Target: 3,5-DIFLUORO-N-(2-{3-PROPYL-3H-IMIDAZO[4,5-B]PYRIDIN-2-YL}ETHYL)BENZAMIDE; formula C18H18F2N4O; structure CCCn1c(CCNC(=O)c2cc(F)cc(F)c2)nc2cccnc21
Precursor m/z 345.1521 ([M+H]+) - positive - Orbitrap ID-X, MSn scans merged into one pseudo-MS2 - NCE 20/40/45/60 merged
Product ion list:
[56.049, 4] [C3H6N+], [66.034, 11], [78.034, 5], [93.045, 22], [119.060, 2], [120.055, 6] [C6H6N3+], [146.071, 100] [C8H8N3+], [188.118, 70] [C11H14N3+], [345.151, 67] [C18H19F2N4O+]
